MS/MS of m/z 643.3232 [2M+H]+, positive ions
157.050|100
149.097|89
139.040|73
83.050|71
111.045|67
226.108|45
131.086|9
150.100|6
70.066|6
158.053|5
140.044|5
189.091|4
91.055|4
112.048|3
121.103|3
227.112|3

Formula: C17H23NO5
Smiles: CCc1ccc(C2CCCN2C(=O)C2=CC(O)C(O)C(O)C2)o1
Instrument: Bruker timsTOF Pro 2
Collision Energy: 60 eV
Ccs: 243.8
